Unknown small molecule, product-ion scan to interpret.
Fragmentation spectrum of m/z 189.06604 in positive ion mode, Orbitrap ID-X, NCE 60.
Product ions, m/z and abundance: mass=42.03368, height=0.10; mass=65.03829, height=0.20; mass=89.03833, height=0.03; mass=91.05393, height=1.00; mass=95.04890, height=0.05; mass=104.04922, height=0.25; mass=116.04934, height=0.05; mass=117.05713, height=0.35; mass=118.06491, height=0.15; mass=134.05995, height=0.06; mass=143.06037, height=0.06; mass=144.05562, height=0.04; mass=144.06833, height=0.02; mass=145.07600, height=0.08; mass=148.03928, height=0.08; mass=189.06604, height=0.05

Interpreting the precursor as [M+H]+ gives M = 189.06604 - 1.0073, i.e. 188.0588 Da.
Only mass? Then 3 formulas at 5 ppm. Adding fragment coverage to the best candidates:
C10H8N2O2 +1.0 ppm, 99%
C5H11F3N2S -3.9 ppm, 4%
C7H12ClF3 +4.3 ppm, 0%
Result: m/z 145.07600 explained (C9H9N2+, C10H8N2O2); not explained (C5H11F3N2S).
Most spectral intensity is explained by C10H8N2O2; it sits at +1.0 ppm with RDBE 8.
Going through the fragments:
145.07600 C9H9N2+, loss of carbon dioxide (CO2)
143.06037 C9H7N2+, loss of formic acid (or H2O + CO) (CH2O2)
95.04890 C6H7O+, loss of C4H2N2O
Fragment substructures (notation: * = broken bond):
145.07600 *c1ccc(-n2ccnc2)cc1
143.06037 *c1ccc(-n2ccnc2)cc1
Output: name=4-(1H-Imidazol-1-yl)benzoic acid; formula=C10H8N2O2; smiles=O=C(O)c1ccc(-n2ccnc2)cc1
